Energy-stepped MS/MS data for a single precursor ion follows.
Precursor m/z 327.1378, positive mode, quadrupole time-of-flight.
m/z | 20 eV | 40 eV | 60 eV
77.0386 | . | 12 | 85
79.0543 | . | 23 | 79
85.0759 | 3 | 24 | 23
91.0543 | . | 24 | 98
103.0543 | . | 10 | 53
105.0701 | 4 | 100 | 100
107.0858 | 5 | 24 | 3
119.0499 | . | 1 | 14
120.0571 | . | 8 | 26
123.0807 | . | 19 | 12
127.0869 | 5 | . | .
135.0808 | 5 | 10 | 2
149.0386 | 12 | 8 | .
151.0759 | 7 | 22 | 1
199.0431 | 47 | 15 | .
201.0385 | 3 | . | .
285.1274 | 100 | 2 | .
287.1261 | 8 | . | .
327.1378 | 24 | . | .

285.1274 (C13H21N2O3S+) is most intense at low collision energy but is overtaken by 105.0701 (C8H9+) at high collision energy.
Adduct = [M+H]+
Fragments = 285.1274 C13H21N2O3S+; 199.0431 C9H11O3S+; 135.0808 C9H11O+; 123.0807 C8H11O+; 120.0571 C8H8O+; 119.0499 C8H7O+; 107.0858 C8H11+; 105.0701 C8H9+
Formula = C15H22N2O4S
Name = 1-[4-(2-methoxy-4,5-dimethylbenzenesulfonyl)piperazin-1-yl]ethan-1-one
Smiles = COc1cc(C)c(C)cc1S(=O)(=O)N1CCN(C(C)=O)CC1
